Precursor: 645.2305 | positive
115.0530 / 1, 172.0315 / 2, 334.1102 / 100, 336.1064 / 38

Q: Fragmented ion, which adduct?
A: [2M+Na]+
Q: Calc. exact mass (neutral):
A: 311.1201
Q: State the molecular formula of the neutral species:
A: C15H19ClFN3O
Q: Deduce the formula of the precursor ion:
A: C30H38Cl2F2N6NaO2+
Q: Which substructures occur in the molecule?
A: tertiary amine; benzene ring; aryl fluoride; aryl chloride
Q: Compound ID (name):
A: tert-butyl[(2-chloro-5-fluorophenyl)methyl][(5-methyl-1,3,4-oxadiazol-2-yl)methyl]amine
Q: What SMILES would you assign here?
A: Cc1nnc(CN(Cc2cc(F)ccc2Cl)C(C)(C)C)o1
Q: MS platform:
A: Bruker timsTOF Pro 2
Q: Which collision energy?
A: 20/40/60 eV combined
Q: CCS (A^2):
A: 234.3
